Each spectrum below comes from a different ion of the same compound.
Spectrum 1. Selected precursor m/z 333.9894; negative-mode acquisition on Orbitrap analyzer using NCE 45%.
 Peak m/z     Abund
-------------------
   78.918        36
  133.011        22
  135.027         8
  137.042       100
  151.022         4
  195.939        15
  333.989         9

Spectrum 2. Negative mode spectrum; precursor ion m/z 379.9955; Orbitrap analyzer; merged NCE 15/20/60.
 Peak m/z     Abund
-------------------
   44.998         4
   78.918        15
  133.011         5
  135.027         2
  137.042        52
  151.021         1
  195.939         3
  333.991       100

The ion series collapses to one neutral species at 334.9967 from 333.9894 as [M-H]-; 334.9973 from 379.9955 as [M+HCOO]-.
Question: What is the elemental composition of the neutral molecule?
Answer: C15H14BrNOS
Question: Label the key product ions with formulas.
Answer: from the [M-H]- precursor, 195.939 C7H3BrNO-, 137.042 C8H9S-, 135.027 C8H7S-, 133.011 C8H5S-, 78.918 Br-
Question: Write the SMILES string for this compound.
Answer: O=C(Nc1ccc(Br)cc1)c1cc2c(s1)CCCC2
Question: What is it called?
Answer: N-(4-bromophenyl)-4,5,6,7-tetrahydro-1-benzothiophene-2-carboxamide
